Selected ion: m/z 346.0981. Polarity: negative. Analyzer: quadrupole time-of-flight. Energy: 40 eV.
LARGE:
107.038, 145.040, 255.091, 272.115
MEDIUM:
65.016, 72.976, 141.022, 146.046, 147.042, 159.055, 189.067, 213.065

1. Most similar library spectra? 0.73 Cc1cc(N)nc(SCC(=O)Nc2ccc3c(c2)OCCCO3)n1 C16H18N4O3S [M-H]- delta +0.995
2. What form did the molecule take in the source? [M-H]-
3. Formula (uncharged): C15H17N5O3S
4. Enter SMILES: Nc1cc(N)nc(SCC(=O)Nc2ccc3c(c2)OCCCO3)n1
